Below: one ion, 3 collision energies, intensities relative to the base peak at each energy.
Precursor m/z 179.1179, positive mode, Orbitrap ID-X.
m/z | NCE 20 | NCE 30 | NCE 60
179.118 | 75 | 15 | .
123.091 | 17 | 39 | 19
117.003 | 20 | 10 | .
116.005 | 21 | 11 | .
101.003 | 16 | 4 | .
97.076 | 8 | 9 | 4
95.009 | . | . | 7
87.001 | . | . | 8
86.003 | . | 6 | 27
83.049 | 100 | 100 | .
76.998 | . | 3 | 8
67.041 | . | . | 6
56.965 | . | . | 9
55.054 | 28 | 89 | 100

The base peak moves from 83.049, C5H7O+, at the lowest energy to 55.054, C4H7+, at the highest.
1. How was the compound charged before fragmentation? [M+H-H2O]+
2. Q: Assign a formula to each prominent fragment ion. 123.091 C7H11N2+; 83.049 C5H7O+; 55.054 C4H7+
3. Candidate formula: C10H16N2O2
4. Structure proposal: Cc1cc(C)n(C(C)C(C)C(=O)O)n1
